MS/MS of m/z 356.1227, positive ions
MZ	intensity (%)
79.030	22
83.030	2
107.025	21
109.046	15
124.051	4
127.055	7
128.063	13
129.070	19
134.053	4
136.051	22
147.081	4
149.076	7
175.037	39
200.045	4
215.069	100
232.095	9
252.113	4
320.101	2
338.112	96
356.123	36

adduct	[M+H]+
neutral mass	355.1144
candidate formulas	C12H26N3O3PS2 (+0.3 ppm), C16H16F3N3O3 (+2.9 ppm), C21H19ClFNO (+4.2 ppm), C10H17F3N7O2P (+5.9 ppm), C21H16F3NO (-8.4 ppm); 87 CHNOPSFCl formulas within 10 ppm
formula	C16H16F3N3O3
neutral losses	H2O (water) to 338.112
smiles	O=C(NCC(CO)Cc1cccc(OC(F)(F)F)c1)c1cnccn1
instrument	Bruker timsTOF Pro 2
collision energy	stepped 20/40/60 eV
ccs	173.4
